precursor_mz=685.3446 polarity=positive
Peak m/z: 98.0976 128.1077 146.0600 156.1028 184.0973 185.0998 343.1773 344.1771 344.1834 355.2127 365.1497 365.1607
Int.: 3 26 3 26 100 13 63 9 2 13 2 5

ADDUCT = [2M+H]+
NEUTRAL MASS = 342.1692
FORMULA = C18H22N4O3
FRAGMENTS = 343.1773 C18H23N4O3+; 184.0973 C9H14NO3+; 156.1028 C8H14NO2+; 128.1077 C7H14NO+; 98.0976 C6H12N+
SMILES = COC1CCCCN(CC(=O)Nc2c[nH]nc2-c2ccccc2)C1=O
INSTRUMENT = Bruker timsTOF Pro 2
COLLISION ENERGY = stepped 20/40/60 eV
CCS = 255.7
